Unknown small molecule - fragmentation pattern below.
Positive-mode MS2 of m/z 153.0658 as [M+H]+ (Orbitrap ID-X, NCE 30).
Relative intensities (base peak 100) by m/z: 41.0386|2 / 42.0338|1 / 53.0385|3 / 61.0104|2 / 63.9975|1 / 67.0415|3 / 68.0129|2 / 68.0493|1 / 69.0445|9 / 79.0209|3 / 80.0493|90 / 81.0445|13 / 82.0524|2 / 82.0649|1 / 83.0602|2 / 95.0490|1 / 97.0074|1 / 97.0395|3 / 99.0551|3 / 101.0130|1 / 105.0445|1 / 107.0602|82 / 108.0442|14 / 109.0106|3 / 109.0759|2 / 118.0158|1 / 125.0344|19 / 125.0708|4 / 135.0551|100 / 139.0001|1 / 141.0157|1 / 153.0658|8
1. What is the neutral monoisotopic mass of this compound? 152.0586
2. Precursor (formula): C7H9N2O2+
3. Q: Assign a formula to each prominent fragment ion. 135.0551 C7H7N2O+, 125.0344 C5H5N2O2+, 107.0602 C6H7N2+, 81.0445 C4H5N2+, 69.0445 C3H5N2+
4. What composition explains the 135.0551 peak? C7H7N2O+
5. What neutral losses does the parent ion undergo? H2O (water) to 135.0551, C2H4 (ethylene) to 125.0344, CH2O2 (formic acid (or H2O + CO)) to 107.0602
6. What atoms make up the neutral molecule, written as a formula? C7H8N2O2
7. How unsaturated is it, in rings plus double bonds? 5
8. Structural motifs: carboxylic acid, pyrazole
9. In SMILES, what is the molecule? O=C(O)c1cn[nH]c1C1CC1
